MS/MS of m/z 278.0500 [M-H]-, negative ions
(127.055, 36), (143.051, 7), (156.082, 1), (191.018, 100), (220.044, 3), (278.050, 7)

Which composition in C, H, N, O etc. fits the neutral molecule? C13H13NO4S. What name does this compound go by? 2-(N-methylnaphthalene-2-sulfonamido)acetic acid. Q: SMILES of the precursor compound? CN(CC(=O)O)S(=O)(=O)c1ccc2ccccc2c1. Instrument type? Bruker timsTOF Pro 2. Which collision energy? stepped 20/40/60 eV. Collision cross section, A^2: 162.8.
